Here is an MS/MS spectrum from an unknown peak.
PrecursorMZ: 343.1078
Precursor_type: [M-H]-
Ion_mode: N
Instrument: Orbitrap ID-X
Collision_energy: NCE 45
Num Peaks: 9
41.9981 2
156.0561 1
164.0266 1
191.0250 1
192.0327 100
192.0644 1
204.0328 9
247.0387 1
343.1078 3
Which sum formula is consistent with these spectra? C16H17ClN6O. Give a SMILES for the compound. c1cc(Cl)ccc1-c1n[nH]c(CCNC(=O)c2cn(C)nc2C)n1.
